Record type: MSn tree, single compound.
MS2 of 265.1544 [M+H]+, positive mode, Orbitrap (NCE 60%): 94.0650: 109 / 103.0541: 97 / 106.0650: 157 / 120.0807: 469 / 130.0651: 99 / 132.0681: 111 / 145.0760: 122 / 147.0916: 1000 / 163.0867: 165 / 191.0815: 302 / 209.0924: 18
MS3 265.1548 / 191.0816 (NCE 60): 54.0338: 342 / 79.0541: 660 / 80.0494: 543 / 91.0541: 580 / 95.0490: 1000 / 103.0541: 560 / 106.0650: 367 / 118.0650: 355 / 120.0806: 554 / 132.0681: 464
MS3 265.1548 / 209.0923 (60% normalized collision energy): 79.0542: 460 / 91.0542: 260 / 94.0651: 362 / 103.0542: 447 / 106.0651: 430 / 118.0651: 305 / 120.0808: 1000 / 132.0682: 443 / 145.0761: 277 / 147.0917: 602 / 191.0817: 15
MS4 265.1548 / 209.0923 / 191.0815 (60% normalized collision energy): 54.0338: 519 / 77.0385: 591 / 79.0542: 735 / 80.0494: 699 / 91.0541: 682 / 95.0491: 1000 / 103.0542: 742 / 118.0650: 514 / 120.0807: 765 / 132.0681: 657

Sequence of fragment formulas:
C14H21N2O3+, minus C4H10O gives C10H11N2O2+
C14H21N2O3+, minus C4H8 gives C10H13N2O3+, minus H2O gives C10H11N2O2+
1. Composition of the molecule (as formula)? C14H20N2O3
2. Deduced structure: CC(C)(C)OC(=O)N1CCc2nc(CO)ccc2C1
